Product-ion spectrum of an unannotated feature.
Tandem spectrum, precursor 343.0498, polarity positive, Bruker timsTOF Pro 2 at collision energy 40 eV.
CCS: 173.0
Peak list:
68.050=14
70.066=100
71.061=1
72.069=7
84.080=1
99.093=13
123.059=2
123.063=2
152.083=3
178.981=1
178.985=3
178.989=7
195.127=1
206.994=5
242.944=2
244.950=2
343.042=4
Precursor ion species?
[M+H]+
Provide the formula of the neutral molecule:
C12H14ClF3N2O2S
Inferred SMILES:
CN(C1CCNC1)S(=O)(=O)c1ccc(Cl)c(C(F)(F)F)c1
